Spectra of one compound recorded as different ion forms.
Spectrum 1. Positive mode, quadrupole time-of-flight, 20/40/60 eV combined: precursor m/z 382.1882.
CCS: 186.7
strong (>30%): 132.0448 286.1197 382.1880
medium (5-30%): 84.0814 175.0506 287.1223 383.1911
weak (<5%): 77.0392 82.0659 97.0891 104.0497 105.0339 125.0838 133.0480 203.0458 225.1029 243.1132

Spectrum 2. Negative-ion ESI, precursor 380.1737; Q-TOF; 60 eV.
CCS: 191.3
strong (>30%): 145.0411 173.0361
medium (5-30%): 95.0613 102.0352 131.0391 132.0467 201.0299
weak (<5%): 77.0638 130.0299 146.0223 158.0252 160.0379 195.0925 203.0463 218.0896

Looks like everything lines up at 381.1809 from 382.1882 as [M+H]+, 381.1810 from 380.1737 as [M-H]- neutral.
Based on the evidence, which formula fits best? C20H23N5O3. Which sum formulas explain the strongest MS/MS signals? from the [M-H]- precursor, 201.0299 C10H5N2O3-; 173.0361 C9H5N2O2-; 145.0411 C8H5N2O-; 102.0352 C7H4N-; 95.0613 C5H7N2-. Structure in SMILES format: C1(Cn2ccnc2CC)CCCN1C(=O)Cn1c(=O)[nH]c(=O)c2ccccc21.
